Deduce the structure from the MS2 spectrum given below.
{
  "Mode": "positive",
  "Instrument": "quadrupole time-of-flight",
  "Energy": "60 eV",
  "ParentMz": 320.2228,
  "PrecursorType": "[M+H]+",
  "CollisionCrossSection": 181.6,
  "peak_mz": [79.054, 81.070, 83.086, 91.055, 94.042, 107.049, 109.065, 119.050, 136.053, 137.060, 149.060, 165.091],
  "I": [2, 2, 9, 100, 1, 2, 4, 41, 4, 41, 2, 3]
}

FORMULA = C19H29NO3
SMILES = CCOc1ccc(CCNC(=O)C2CCCCC2)cc1OCC
